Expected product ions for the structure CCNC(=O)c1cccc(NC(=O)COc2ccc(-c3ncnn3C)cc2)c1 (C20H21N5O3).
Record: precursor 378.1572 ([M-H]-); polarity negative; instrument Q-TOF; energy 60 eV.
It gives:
**small (0-5%)** 173.0842 [C9H9N4-], 158.0594, 304.1214 [C17H14N5O-]
**medium (5-30%)** 131.0376, 118.0299 [C7H4NO-]
**large (30-100%)** 159.0437, 174.0677 [C9H8N3O-]
Ion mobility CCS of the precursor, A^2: 199.7
